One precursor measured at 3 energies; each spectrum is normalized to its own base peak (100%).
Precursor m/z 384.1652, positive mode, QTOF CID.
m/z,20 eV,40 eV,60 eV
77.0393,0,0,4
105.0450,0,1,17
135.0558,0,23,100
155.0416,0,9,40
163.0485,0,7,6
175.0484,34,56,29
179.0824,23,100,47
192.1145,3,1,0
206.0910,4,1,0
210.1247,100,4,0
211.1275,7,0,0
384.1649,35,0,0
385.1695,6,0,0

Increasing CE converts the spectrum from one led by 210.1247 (C10H16N3O2+) to one led by 135.0558 (C7H7N2O+).
How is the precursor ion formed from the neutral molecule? [M+H]+. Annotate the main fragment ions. 210.1247 C10H16N3O2+; 179.0824 C9H11N2O2+; 175.0484 C7H6F3N2+; 155.0416 C7H5F2N2+; 135.0558 C7H7N2O+; 105.0450 C6H5N2+. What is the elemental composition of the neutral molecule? C17H20F3N5O2. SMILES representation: CC1Cc2c(C(=O)N(C)CCc3nccc(C(F)(F)F)n3)n[nH]c2C(C)O1.
